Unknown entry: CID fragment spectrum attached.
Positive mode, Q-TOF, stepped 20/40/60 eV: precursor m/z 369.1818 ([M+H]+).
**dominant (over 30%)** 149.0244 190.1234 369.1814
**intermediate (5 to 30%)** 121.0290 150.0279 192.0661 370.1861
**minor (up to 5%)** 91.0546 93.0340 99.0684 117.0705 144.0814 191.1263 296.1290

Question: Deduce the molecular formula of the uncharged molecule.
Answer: C21H24N2O4
Question: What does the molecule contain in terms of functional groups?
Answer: carboxylic acid, amide, tertiary amine, benzene ring, morpholine
Question: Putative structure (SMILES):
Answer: c1ccc(C2C(CN(C)C(=O)c3ccc(C(=O)O)cc3)OCCN2C)cc1
